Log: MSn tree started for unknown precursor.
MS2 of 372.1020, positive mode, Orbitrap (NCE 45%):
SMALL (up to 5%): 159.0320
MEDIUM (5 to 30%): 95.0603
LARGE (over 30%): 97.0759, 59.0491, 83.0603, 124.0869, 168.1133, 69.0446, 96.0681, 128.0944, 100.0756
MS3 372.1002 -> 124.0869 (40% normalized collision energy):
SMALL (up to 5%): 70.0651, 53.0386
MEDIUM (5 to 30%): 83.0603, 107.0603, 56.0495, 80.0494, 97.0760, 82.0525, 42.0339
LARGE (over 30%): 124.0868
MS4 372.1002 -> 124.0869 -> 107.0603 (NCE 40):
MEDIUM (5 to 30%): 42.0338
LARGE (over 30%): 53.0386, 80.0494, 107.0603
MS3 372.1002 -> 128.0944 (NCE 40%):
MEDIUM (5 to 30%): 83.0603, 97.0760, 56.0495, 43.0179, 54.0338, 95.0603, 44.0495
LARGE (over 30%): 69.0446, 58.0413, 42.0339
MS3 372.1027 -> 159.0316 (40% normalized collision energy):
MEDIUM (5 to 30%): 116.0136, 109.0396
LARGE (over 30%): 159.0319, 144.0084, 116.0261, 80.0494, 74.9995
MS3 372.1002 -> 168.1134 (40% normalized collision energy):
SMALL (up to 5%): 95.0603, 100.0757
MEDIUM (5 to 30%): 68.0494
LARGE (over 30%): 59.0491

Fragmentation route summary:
C15H19FN3O5S+ -(C9H9FO5S)-> C6H10N3+ -(H3N)-> C6H7N2+
C15H19FN3O5S+ -(C7H5FO4S)-> C8H14N3O+
ADDUCT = [M+H]+
FORMULA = C15H18FN3O5S
SMILES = COCCn1nc(C)c(NS(=O)(=O)c2ccc(C(=O)O)c(F)c2)c1C
